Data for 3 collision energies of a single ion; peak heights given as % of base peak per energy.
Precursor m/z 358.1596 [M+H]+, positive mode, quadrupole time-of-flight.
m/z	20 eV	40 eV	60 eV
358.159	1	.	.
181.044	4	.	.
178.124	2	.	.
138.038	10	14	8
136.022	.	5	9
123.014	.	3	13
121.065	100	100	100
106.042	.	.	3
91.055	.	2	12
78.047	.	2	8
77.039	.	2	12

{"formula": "C19H23N3O2S", "smiles": "COc1ccc(CN(C(=O)NC(c2nccs2)C2CC2)C2CC2)cc1", "name": "1-cyclopropyl-3-[cyclopropyl(1,3-thiazol-2-yl)methyl]-1-[(4-methoxyphenyl)methyl]urea"}
